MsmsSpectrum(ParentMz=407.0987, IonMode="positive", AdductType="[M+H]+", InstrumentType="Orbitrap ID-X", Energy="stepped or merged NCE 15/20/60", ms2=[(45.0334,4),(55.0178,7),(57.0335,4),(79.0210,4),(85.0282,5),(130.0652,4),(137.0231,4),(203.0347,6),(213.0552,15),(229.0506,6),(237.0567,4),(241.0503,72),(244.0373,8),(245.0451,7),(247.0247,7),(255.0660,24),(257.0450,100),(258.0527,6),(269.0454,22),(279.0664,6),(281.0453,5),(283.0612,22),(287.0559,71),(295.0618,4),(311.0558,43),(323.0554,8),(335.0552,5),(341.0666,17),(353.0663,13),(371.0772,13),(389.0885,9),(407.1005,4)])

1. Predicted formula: C19H18O10
2. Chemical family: Benzopyrans / 1-benzopyrans
3. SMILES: OC1C(CO)OC(c2c(O)cc(O)c3c(=O)c4cc(O)ccc4oc23)C(O)C1O
4. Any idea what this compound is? Lancerin
